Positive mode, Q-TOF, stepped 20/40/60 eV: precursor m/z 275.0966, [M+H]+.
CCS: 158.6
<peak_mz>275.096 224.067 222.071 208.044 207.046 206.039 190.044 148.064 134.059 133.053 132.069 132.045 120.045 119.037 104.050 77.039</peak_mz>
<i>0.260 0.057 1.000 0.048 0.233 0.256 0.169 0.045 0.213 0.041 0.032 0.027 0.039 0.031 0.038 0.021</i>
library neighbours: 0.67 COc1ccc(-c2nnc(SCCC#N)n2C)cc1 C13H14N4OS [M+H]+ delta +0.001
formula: C13H14N4OS
fragments: 222.071 C10H12N3OS+; 207.046 C9H9N3OS+; 206.039 C9H8N3OS+; 190.044 C9H8N3S+
smiles: n1nc(SCCC#N)n(C)c1-c1ccccc1OC
